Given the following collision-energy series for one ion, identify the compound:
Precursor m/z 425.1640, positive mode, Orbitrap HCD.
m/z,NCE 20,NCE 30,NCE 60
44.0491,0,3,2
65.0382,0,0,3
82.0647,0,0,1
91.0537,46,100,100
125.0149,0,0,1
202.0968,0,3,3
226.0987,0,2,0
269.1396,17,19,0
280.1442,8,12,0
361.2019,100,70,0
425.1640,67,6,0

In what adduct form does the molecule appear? [M+H]+
Assigned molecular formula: C22H24N4O3S
Molecular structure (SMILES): N#Cc1cc2c(nc1N1CC3CN(S(=O)(=O)Cc4ccccc4)CC3C1)CCOC2
